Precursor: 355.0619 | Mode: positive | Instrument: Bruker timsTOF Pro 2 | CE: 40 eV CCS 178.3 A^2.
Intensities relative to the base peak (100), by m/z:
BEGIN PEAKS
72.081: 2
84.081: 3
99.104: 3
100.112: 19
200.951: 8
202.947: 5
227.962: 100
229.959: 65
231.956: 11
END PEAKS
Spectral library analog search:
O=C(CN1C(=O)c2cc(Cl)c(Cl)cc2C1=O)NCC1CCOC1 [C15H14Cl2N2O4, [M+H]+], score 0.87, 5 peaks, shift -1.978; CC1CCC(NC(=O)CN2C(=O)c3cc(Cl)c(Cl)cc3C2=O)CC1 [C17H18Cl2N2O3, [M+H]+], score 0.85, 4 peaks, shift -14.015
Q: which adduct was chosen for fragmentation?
[M+H]+
Molecular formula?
C16H16Cl2N2O3
Compound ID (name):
2-(5,6-dichloro-1,3-dioxo-2,3-dihydro-1H-isoindol-2-yl)-N-ethyl-N-(2-methylprop-2-en-1-yl)acetamide
Give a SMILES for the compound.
C(C)N(CC(=C)C)C(=O)CN1C(=O)c2cc(Cl)c(Cl)cc2C1=O
